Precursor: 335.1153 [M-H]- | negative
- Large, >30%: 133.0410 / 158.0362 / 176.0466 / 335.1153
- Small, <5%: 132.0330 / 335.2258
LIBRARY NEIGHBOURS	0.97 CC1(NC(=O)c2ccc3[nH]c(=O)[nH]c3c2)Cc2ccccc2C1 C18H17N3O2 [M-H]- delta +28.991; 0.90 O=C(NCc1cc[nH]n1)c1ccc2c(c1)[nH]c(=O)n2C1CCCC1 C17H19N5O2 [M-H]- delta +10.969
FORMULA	C18H16N4O3
SMILES	O=C(NC1CC(=O)N(c2ccccc2)C1)c1ccc2[nH]c(=O)[nH]c2c1
NAME	2-oxo-N-(5-oxo-1-phenylpyrrolidin-3-yl)-2,3-dihydro-1H-1,3-benzodiazole-5-carboxamide
INSTRUMENT	Bruker timsTOF Pro 2
COLLISION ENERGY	20/40/60 eV combined
CCS	192.3
